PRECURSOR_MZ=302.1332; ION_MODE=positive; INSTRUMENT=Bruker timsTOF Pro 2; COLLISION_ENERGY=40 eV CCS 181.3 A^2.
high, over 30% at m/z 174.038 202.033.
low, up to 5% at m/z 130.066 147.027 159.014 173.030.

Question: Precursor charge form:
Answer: [M+H]+
Question: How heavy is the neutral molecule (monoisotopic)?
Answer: 301.1249
Question: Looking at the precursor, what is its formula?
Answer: C16H20N3OS+
Question: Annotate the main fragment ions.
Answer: 202.033 C11H8NOS+, 174.038 C10H8NS+
Question: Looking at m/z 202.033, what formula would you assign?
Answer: C11H8NOS+
Question: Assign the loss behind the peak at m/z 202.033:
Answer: C5H12N2
Question: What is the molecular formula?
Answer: C16H19N3OS
Question: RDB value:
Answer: 9
Question: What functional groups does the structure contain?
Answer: amide, tertiary amine, benzene ring, piperazine, thiazole
Question: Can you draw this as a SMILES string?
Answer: C1CN(C(=O)c2ccc(-c3nc(C)cs3)cc2)CCN1C
